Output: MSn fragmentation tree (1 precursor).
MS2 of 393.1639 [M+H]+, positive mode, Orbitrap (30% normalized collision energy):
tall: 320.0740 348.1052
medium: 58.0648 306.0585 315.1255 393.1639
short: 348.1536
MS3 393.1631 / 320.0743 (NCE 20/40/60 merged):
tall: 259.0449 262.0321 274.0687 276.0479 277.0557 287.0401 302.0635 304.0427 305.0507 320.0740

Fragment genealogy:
C23H25N2O2S+, minus C4H11N gives C19H14NO2S+
Question: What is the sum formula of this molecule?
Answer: C23H24N2O2S
Question: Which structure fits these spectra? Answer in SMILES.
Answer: Cc1cc(O)c(-c2ccc(C(C)CN(C)C)cc2)c2c1[nH]c(=O)c1sccc12
